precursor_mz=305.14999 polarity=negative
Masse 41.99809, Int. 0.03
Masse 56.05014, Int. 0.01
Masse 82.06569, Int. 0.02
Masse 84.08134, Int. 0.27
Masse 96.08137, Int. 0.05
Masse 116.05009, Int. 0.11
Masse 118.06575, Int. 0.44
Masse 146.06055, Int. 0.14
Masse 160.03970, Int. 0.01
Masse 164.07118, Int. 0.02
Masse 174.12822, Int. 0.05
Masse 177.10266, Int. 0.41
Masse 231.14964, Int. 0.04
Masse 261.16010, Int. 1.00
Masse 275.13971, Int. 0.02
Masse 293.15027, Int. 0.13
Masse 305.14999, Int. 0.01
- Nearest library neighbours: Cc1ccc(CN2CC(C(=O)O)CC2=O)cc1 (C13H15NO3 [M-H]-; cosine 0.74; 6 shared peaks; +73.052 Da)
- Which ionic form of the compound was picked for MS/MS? [M-H]-
- Which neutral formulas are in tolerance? C17H23FN2S (+2.2 ppm), C16H22N2O4 (-2.3 ppm), C7H21F3N8S (+3.5 ppm), C9H22N8O2S (-4.5 ppm); 12 CHNOPSFCl formulas within 5 ppm
- Provide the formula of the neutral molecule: C16H22N2O4
- Which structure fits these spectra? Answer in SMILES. Cc1cccc(C(NC(=O)N(C)C2CCOCC2)C(=O)O)c1
- Which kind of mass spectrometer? Orbitrap ID-X
- Which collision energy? 20% (normalized)
